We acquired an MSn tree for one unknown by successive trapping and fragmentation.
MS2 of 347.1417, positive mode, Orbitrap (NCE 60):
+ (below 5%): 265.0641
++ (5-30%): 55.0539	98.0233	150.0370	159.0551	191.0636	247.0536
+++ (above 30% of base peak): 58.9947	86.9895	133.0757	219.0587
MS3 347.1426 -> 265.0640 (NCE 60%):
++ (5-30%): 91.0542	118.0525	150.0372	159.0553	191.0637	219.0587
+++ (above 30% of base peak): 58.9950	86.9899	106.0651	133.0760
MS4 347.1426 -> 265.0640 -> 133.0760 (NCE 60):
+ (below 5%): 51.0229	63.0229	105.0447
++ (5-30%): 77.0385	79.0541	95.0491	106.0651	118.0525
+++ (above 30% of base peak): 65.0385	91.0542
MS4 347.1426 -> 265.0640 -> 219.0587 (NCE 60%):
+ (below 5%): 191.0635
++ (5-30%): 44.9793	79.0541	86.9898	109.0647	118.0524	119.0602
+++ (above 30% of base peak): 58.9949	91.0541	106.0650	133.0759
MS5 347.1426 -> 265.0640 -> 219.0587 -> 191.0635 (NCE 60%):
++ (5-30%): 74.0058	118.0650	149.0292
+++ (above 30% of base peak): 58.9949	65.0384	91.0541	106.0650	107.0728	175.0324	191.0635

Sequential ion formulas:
C18H23N2O3S+ -(C6H10)-> C12H13N2O3S+ -(C4H4O3S)-> C8H9N2+
C18H23N2O3S+ -(C6H10)-> C12H13N2O3S+ -(CH2O2)-> C11H11N2OS+ -(CO)-> C10H11N2S+
Precursor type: [M+H]+. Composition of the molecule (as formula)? C18H22N2O3S. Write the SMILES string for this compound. Cc1ccc(N=C2SC(CC(=O)O)C(=O)N2C2CCCCC2)cc1. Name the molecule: 2-[3-cyclohexyl-2-(4-methylphenyl)imino-4-oxo-1,3-thiazolidin-5-yl]acetic acid.
